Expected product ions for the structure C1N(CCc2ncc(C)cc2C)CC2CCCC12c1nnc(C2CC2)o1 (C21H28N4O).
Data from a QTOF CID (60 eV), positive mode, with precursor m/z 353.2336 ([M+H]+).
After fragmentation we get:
77.039|7 [C6H5+] 79.055|7 [C6H7+] 80.050|2 81.070|3 [C6H9+] 91.055|6 [C7H7+] 93.070|5 [C7H9+] 94.065|14 [C6H8N+] 95.086|11 [C7H11+] 106.066|2 [C7H8N+] 122.060|2 122.097|100 [C8H12N+] 123.056|3 [C6H7N2O+] 134.097|6 [C9H12N+] 165.103|6 [C9H13N2O+] 189.103|7 [C11H13N2O+] 232.145|9 [C13H18N3O+]
CCS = 187.7
